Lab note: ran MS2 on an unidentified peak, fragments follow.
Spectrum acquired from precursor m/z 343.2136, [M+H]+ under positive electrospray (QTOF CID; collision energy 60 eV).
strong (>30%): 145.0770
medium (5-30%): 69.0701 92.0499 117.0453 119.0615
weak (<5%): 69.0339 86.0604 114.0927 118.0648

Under [M+H]+, neutral M equals 343.2136 - 1.0073 = 342.2063 Da.
Of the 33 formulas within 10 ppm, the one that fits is C19H26N4O2 (+2.2 ppm, RDBE 9).
Reading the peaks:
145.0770 C9H9N2+, loss of C10H18N2O2
119.0615 C7H7N2+, loss of C12H20N2O2
117.0453 C7H5N2+, loss of C12H22N2O2
92.0499 C6H6N+, loss of C13H21N3O2
86.0604 C4H8NO+, loss of C15H19N3O
69.0701 C5H9+, loss of C14H18N4O2
Annotation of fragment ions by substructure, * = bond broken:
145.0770 *Cc1cn2c(C)cccc2n1
119.0615 *c1cn2c(*)cccc2n1
117.0453 *c1cn2c(*)cccc2n1
69.0701 *C1CCCC1
Final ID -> Cc1cccc2nc(CNC(=O)CC(C)NC(=O)C3CCCC3)cn12 | C19H26N4O2
